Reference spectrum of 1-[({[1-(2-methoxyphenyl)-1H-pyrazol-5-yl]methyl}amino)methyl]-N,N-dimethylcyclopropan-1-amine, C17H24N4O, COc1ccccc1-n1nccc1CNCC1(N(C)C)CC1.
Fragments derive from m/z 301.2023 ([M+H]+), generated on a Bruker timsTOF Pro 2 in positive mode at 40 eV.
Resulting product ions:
strong (>30%): 70.065 98.097 159.092 187.087
medium (5-30%): 86.097 146.061 160.077 170.060
Collision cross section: 167.3
